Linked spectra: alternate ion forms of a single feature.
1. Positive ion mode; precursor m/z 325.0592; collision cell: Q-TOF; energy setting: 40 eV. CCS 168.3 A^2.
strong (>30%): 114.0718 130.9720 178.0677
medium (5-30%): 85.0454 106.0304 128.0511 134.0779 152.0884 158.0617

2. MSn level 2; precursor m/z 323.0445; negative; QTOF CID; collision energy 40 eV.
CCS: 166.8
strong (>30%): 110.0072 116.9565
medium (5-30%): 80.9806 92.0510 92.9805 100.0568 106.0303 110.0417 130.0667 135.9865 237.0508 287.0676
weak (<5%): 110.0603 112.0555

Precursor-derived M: 324.0519 from 325.0592 as [M+H]+; 324.0518 from 323.0445 as [M-H]-.
What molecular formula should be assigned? C12H15ClF2N2O2S
Top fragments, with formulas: from the [M+H]+ precursor, 178.0677 C7H10F2NO2+; 158.0617 C7H9FNO2+; 134.0779 C6H10F2N+; 128.0511 C6H7FNO+; 114.0718 C6H9FN+
Putative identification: N-[(5-chlorothiophen-2-yl)methyl]-4,4-difluoro-3-(hydroxymethyl)piperidine-1-carboxamide
Compound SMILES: O=C(NCc1ccc(Cl)s1)N1CCC(F)(F)C(CO)C1
